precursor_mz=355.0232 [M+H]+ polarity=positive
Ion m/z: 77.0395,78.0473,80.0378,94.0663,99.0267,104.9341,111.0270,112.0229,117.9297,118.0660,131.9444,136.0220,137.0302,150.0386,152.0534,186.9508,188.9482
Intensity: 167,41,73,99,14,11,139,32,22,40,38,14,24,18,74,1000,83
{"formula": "C13H15BrN4OS", "precursor_ion": "C13H16BrN4OS+", "rdbe": "8", "smiles": "Cc1nc(C2CCCN2C(=O)c2nn(C)cc2Br)cs1", "name": "4-[1-(4-bromo-1-methyl-1H-pyrazole-3-carbonyl)pyrrolidin-2-yl]-2-methyl-1,3-thiazole", "instrument": "Bruker timsTOF Pro 2", "collision_energy": "60 eV", "ccs": "169.7"}
